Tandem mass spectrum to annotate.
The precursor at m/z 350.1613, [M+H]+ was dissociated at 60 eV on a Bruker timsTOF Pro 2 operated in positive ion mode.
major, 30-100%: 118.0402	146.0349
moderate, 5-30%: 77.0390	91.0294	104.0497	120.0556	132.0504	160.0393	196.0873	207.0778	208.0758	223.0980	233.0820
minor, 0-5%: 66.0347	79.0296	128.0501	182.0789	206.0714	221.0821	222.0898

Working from [M+H]+: M = 350.1613 - 1.0073 = 349.1540 Da.
Note: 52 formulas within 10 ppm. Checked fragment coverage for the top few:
C19H19N5O2 +0.4 ppm, 100%
C16H20FN5O3 -2.8 ppm, 85%
C14H20ClN9 +2.9 ppm, 84%
C17H24N3O3P -4.3 ppm, 88%
C17H18F3N5 +7.4 ppm, 90%
C17H18F3N5 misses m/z 160.0393; C19H19N5O2 gets it as C9H6NO2+.
Consensus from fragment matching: C19H19N5O2 (+0.4 ppm error, RDBE 13).
Diagnostic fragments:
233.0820 C14H9N4+, loss of C5H11NO2
223.0980 C13H11N4+, loss of C6H9NO2
160.0393 C9H6NO2+, loss of C10H14N4
146.0349 C7H4N3O+, loss of C12H16N2O
120.0556 C6H6N3+, loss of C13H14N2O2
118.0402 C6H4N3+, loss of C13H16N2O2
104.0497 C7H6N+, loss of C12H14N4O2
Putative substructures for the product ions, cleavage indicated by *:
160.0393 *C(=O)Nc1cc(C(*)=O)ccc1C
146.0349 *C(=O)c1cn2cccnc2n1
120.0556 *c1cn2cccnc2n1
118.0402 *c1cn2cccnc2n1
The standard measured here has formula C19H19N5O2 and structure Cc1ccc(C(=O)NCC2CC2)cc1NC(=O)c1cn2cccnc2n1.
